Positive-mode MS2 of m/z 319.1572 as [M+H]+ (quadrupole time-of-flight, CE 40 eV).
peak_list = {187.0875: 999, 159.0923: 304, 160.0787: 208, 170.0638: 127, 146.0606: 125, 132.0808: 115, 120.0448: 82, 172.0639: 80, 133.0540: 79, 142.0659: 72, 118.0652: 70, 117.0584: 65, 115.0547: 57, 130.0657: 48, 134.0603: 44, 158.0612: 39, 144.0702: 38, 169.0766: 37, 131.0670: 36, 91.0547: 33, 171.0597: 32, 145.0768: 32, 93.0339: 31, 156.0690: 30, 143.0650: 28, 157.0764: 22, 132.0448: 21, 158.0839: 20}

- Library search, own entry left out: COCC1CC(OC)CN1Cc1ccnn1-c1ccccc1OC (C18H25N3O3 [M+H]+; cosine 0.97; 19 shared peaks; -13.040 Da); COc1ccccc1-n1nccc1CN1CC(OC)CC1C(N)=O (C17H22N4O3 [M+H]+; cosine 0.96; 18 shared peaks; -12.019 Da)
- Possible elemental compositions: C16H19FN4O2 (+2.3 ppm), C13H23ClF4N2 (+4.2 ppm), C12H25ClF2N2O3 (-7.1 ppm); 38 CHNOPSFCl formulas within 10 ppm
- Composition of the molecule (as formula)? C16H19FN4O2
- What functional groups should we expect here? amide; methoxy; tertiary amine; benzene ring; pyrrolidine; pyrazole
- Suggested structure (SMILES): COc1ccccc1-n1nccc1CN1CC(F)CC1C(N)=O
